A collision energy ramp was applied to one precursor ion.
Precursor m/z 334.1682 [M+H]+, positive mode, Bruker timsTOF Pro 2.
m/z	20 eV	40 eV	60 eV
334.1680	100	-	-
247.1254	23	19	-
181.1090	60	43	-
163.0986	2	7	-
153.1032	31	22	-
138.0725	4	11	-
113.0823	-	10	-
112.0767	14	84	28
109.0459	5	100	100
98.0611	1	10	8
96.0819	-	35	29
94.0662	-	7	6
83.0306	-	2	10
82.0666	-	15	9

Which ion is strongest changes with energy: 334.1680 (C16H21FN5O2+) at the low end, 109.0459 (C7H6F+) at the high end.
- Which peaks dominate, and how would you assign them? 247.1254 C14H16FN2O+; 138.0725 C8H9FN+; 112.0767 C6H10NO+; 109.0459 C7H6F+; 98.0611 C5H8NO+; 96.0819 C6H10N+; 82.0666 C5H8N+
- Formula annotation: C16H20FN5O2
- Any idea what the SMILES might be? O=C(CN1CCC(O)(Cn2ccnn2)C1)NCc1ccccc1F
- What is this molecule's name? N-[(2-fluorophenyl)methyl]-2-{3-hydroxy-3-[(1H-1,2,3-triazol-1-yl)methyl]pyrrolidin-1-yl}acetamide
